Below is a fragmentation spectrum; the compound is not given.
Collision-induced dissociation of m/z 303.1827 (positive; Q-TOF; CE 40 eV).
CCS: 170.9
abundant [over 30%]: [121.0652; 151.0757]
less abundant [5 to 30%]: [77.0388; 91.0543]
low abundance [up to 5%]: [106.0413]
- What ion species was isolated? [M+H]+
- Proposed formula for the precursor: C16H23N4O2+
- Fragment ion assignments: 151.0757 C9H11O2+, 121.0652 C8H9O+, 91.0543 C7H7+
- Formula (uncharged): C16H22N4O2
- Sum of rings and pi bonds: 8
- Functional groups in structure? methoxy, secondary amine, benzene ring
- Give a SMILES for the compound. COc1ccc(CNCc2nnc3n2CCCC3)c(OC)c1
- What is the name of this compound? [(2,4-dimethoxyphenyl)methyl]({5H,6H,7H,8H-[1,2,4]triazolo[4,3-a]pyridin-3-yl}methyl)amine
